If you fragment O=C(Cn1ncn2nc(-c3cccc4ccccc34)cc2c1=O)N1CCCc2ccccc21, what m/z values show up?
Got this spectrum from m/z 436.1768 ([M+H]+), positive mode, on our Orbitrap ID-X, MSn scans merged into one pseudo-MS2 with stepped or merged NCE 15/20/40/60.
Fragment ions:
strong (>30%): 164.062 166.065 193.076 275.093 [C16H11N4O+] 303.087 [C17H11N4O2+]
medium (5-30%): 192.068 221.071 239.081
